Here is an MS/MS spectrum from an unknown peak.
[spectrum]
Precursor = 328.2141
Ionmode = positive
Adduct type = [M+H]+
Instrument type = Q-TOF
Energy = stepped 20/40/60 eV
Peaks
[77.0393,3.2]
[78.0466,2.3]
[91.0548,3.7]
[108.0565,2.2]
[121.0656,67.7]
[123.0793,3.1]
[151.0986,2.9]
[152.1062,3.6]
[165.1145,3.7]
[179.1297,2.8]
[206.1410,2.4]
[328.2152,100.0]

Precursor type [M+H]+; M(neutral) = 328.2141 - 1.0073 = 327.2068 Da.
16 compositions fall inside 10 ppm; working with C18H25N5O (+2.8 ppm; RDBE 9).
Reading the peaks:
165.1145 C8H13N4+, loss of C10H13NO
152.1062 C9H14NO+, loss of C9H12N4
123.0793 C8H11O+, loss of C10H15N5
121.0656 C8H9O+, loss of C10H17N5; methoxybenzyl
91.0548 C7H7+, loss of C11H19N5O; benzyl/tropylium
77.0393 C6H5+, loss of C12H21N5O; phenyl
Substructures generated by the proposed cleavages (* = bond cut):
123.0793 *Cc1ccc(OC)cc1
121.0656 *Cc1ccc(OC)cc1
91.0548 *Cc1ccc(*)cc1
77.0393 *c1ccc(*)cc1
The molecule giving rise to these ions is COc1ccc(CN2CCN(c3ccnc(N(C)C)n3)CC2)cc1 (C18H25N5O).
